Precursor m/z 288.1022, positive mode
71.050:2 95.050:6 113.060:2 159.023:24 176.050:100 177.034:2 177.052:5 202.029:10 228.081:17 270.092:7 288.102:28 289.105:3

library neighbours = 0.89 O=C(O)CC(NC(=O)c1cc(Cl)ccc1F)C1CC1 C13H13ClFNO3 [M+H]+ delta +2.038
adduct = [M+H]+
neutral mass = 287.0940
candidate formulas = C11H17N3O4S (+3.3 ppm), C9H14FN7OS (-5.3 ppm), C8H15F2N3O6 (+7.1 ppm), C12H18NO5P (+9.3 ppm); 35 CHNOPSFCl formulas within 10 ppm
formula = C11H17N3O4S
precursor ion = C11H18N3O4S+
fragments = 270.092 C11H16N3O3S+; 228.081 C9H14N3O2S+; 202.029 C6H8N3O3S+; 176.050 C5H10N3O2S+; 159.023 C5H7N2O2S+
smiles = Cc1nc(S(=O)(=O)NC2(CC(=O)O)CCC2)cn1C
instrument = Bruker timsTOF Pro 2
collision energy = 20 eV
ccs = 160.3
